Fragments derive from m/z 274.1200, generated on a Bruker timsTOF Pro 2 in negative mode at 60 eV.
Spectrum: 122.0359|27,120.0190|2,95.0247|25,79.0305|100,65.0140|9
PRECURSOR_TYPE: [M-H]-. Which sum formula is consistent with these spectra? C14H17N3O3. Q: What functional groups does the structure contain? carboxylic acid; amide. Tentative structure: OC(=O)c1cnc(C(=O)NC2(CC=C)CCCC2)cn1. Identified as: 5-{[1-(prop-2-en-1-yl)cyclopentyl]carbamoyl}pyrazine-2-carboxylic acid.
